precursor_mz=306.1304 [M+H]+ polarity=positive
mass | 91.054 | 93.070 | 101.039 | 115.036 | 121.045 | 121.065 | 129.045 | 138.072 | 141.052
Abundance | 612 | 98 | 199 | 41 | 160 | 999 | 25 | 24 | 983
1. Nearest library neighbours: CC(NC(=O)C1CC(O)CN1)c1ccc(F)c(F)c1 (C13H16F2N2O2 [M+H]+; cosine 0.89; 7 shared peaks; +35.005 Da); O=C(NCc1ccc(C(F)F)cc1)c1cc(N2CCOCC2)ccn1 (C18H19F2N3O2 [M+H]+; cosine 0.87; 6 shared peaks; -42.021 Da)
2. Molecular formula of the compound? C17H17F2NO2
3. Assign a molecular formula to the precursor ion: C17H18F2NO2+
4. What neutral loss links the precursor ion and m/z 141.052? C9H11NO2
5. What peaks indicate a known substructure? 91.054 = benzyl/tropylium
6. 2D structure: COc1ccccc1CC(=O)NC(C)c1ccc(F)c(F)c1
7. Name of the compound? N-[1-(3,4-difluorophenyl)ethyl]-2-(2-methoxyphenyl)acetamide
8. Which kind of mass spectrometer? Bruker timsTOF Pro 2
9. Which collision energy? 40 eV
10. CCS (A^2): 170.5
